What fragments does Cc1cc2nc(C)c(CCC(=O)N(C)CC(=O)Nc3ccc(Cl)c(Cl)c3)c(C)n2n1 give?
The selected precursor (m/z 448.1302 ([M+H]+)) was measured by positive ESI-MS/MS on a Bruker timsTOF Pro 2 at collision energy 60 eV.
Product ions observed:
92.050 3
106.066 5
133.077 9
147.093 5
159.080 2
174.103 100
216.113 5
Ion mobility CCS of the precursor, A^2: 191.9
